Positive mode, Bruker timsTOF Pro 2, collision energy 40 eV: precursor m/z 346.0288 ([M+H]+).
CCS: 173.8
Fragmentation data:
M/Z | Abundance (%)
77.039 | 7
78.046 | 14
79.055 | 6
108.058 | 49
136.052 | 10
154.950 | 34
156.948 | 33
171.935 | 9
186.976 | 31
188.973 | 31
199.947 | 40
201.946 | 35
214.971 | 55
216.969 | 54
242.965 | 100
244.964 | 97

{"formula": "C13H16BrNO5", "smiles": "COc1cc(C(=O)NCC(C)C(=O)O)cc(OC)c1Br", "name": "3-[(4-bromo-3,5-dimethoxyphenyl)formamido]-2-methylpropanoic acid"}
